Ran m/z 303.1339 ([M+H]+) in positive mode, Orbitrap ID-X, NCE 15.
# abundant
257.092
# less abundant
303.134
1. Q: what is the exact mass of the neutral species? 302.1267
2. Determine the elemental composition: C16H18N2O4
3. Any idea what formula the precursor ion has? C16H19N2O4+
4. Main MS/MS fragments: 257.092 C14H13N2O3+
5. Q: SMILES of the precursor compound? c1ccc(OC)cc1-n1nc(C(=O)OCC)c(C(C)=O)c1C
